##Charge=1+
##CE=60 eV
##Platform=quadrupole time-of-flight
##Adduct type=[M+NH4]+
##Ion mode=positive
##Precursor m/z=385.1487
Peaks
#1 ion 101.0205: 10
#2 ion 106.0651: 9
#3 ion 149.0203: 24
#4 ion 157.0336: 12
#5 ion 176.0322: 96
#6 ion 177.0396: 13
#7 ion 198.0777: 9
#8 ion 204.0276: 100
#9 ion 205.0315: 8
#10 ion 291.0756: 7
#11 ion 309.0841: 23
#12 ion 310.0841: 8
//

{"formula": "C17H16F3N3O3", "name": "N-[2-methyl-5-(methylcarbamoyl)phenyl]-2-(2,2,2-trifluoroethoxy)pyridine-4-carboxamide", "smiles": "CNC(=O)c1ccc(C)c(NC(=O)c2ccnc(OCC(F)(F)F)c2)c1"}
